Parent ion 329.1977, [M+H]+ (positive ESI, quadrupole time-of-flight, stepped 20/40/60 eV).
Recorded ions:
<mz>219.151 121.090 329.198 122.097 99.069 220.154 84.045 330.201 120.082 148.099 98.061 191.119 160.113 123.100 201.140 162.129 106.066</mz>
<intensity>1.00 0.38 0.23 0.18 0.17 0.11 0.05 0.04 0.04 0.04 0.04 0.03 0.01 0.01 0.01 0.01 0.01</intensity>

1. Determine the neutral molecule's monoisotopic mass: 328.1899
2. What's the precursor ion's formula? C18H25N4O2+
3. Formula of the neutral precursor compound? C18H24N4O2
4. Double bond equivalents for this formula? 9
5. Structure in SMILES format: Cc1cc(C)nc(CN2CCOC(C)C2c2nc(C3CC3)no2)c1
6. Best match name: (2R,3S)-3-(3-cyclopropyl-1,2,4-oxadiazol-5-yl)-4-[(4,6-dimethylpyridin-2-yl)methyl]-2-methylmorpholine
